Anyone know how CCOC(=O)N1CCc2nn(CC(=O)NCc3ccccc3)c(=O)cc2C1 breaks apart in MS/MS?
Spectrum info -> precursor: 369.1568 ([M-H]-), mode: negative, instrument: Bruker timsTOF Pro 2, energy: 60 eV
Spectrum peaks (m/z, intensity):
- intermediate (5 to 30%): 92.051	93.035	94.030	120.046
- dominant (over 30%): 148.052
